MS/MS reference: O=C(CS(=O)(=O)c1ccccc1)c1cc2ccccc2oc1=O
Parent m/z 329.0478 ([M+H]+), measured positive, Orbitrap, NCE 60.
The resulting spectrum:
# major (30-100%)
95.0489; 103.0540; 115.0540; 147.0438; 159.0439; 187.0390
# moderate (5-30%)
53.0385; 77.0384; 91.0539; 131.0489; 143.0489; 171.0438; 191.0340
